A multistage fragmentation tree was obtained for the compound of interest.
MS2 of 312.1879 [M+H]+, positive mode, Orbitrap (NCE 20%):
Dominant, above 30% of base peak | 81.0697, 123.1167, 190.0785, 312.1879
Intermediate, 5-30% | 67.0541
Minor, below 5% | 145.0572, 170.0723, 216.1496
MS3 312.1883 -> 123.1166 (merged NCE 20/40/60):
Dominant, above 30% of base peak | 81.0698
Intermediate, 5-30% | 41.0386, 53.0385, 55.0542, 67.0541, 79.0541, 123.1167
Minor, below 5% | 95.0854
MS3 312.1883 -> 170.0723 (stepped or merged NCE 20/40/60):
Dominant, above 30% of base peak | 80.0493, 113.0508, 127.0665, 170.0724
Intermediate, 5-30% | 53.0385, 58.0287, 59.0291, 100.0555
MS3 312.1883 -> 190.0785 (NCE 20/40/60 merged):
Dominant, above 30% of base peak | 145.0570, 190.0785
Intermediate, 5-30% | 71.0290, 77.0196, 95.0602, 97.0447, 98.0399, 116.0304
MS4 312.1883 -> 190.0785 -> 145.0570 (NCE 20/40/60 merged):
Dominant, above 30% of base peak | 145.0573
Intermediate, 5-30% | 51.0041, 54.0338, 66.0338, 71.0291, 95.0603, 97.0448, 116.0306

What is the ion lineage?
C16H24F2N3O+ -(C7H9F2N3O)-> C9H15+
C16H24F2N3O+ -(C9H15F)-> C7H9FN3O+
C16H24F2N3O+ -(C9H14)-> C7H10F2N3O+ -(CH3NO)-> C6H7F2N2+
Q: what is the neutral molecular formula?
C16H23F2N3O
Structure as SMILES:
Cc1cc(C(F)F)nn1CC(=O)NC(C)C1CC2CCC1C2
Compound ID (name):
Acetamide, N-(1-bicyclo[2.2.1]hept-2-ylethyl)-2-(3-difluoromethyl-5-methylpyrazol-1-yl)-
